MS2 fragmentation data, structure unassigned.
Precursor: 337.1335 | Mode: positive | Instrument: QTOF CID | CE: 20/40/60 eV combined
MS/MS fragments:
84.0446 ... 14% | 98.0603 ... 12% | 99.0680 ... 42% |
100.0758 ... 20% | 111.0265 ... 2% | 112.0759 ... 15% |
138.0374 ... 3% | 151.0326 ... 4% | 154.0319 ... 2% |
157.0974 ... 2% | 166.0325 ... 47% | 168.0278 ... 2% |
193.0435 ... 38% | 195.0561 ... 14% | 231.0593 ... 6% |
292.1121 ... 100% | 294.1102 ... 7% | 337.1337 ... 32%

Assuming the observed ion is [M+H]+, M is 337.1335 - 1.0073 = 336.1262 Da.
Exam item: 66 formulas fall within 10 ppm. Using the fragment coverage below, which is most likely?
C23H16N2O -0.1 ppm, 66%
C12H21FN4O4S -1.6 ppm, 80%
C15H20N4O3S +1.8 ppm, 94%
C14H22ClFN2O4 +3.0 ppm, 77%
C9H21N8O2PS +4.9 ppm, 67%
The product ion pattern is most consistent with C15H20N4O3S (mass error +1.8 ppm, RDBE 8).
Formulas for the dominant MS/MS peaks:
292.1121 C14H18N3O2S+, loss of formamide (or NH3 + CO) (CH3NO)
231.0593 C12H11N2OS+, loss of C3H10N2O2
193.0435 C9H9N2OS+, loss of C6H12N2O2
151.0326 C7H7N2S+, loss of C8H14N2O3
112.0759 C6H10NO+, loss of C9H11N3O2S
100.0758 C5H10NO+, loss of C10H11N3O2S; methylene-morpholinium
98.0603 C5H8NO+, loss of C10H13N3O2S
84.0446 C4H6NO+, loss of C11H15N3O2S
Solution: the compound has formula C15H20N4O3S and SMILES Cc1sc2nc(CN3CCOC(C)C3C(N)=O)[nH]c(=O)c2c1C.
